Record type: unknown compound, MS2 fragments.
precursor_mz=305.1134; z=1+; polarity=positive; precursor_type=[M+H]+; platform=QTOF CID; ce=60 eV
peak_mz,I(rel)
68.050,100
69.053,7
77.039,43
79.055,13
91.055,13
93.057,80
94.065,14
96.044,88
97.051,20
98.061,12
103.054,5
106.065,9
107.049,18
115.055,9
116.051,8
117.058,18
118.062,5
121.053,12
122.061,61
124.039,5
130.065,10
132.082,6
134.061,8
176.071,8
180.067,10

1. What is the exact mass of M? 304.1059
2. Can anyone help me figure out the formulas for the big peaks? 122.061 C7H8NO+; 117.058 C8H7N+; 107.049 C7H7O+; 96.044 C5H6NO+; 94.065 C6H8N+; 93.057 C6H7N+; 77.039 C6H5+; 68.050 C4H6N+
3. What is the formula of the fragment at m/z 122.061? C7H8NO+
4. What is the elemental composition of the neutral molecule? C15H16N2O5
5. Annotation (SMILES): Cc1nc(C)c(C(=O)Nc2ccc(OCC(=O)O)cc2C)o1
